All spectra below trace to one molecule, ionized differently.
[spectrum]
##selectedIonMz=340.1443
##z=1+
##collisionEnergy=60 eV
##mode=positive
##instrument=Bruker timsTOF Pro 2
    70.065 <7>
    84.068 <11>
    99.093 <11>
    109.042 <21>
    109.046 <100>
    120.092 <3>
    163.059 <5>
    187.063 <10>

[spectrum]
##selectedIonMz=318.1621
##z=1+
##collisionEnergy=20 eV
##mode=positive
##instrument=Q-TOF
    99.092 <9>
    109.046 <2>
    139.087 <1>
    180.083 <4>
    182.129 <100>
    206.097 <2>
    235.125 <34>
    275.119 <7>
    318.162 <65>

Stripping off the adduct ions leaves 317.1551 from 340.1443 as [M+Na]+; 317.1548 from 318.1621 as [M+H]+.
{"formula": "C17H20FN3O2", "fragments": "from the [M+Na]+ precursor, 187.063 C9H9FN2Na+; 109.046 C7H6F+; 99.093 C5H11N2+; 84.068 C4H8N2+; 70.065 C4H8N+", "smiles": "Cc1cc(CN2CCN(C(=O)Cc3ccc(F)cc3)CC2)no1"}
